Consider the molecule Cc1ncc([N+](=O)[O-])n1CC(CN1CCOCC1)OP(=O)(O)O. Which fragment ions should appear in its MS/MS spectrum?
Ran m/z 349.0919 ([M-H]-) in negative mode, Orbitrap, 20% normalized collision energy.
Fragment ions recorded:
strong (>30%): 78.9588 [O3P-] 96.9694 [H2O4P-] 126.0306 [C4H4N3O2-] 222.0530 [C7H13NO5P-] 302.0901 [C11H17N3O5P-] 349.0907 [C11H18N4O7P-]
medium (5-30%): 95.9616 [HO4P-]
weak (<5%): 217.0377 [C7H10N2O4P-] 233.0325 [C7H10N2O5P-] 273.0877 303.0979 [C11H18N3O5P-]
